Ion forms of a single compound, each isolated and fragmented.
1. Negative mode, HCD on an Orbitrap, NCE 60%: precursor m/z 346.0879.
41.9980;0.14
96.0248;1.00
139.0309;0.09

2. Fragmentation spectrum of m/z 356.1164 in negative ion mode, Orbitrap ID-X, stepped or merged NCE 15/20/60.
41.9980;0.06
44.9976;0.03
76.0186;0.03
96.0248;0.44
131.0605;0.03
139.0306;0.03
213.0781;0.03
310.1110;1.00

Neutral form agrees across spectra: 311.1185 from 346.0879 as [M+Cl]-; 311.1182 from 356.1164 as [M+HCOO]-.
1. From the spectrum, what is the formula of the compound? C16H14FN5O
2. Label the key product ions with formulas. from the [M+HCOO]- precursor, 310.1110 C16H13FN5O-; 96.0248 C5H3FN-; 76.0186 C5H2N-; 41.9980 CNO-
3. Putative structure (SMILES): c1(F)cncc(C(=O)NCc2cccnc2-c2cnn(C)c2)c1
